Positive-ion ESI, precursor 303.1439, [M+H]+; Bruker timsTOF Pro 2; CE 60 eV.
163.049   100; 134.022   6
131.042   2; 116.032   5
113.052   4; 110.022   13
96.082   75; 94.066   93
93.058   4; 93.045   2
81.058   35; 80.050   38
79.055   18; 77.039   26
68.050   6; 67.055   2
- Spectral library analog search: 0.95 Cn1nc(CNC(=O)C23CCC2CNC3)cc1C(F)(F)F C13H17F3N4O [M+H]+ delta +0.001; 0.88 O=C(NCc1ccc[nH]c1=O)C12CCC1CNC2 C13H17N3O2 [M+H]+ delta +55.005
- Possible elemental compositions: C15H21ClF2N2 (+1.6 ppm), C13H17F3N4O (+3.9 ppm), C9H24FN4O2PS (+8.1 ppm); 35 CHNOPSFCl formulas within 10 ppm
- Formula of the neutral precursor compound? C13H17F3N4O
- What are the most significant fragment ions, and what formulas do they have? 163.049 C6H6F3N2+; 134.022 C5H3F3N+; 96.082 C6H10N+; 79.055 C6H7+; 68.050 C4H6N+
- Identify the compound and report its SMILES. Cn1nc(C(F)(F)F)cc1CNC(=O)C12CCC1CNC2
- Any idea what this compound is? rac-(1R,5R)-N-{[1-methyl-3-(trifluoromethyl)-1H-pyrazol-5-yl]methyl}-3-azabicyclo[3.2.0]heptane-1-carboxamide
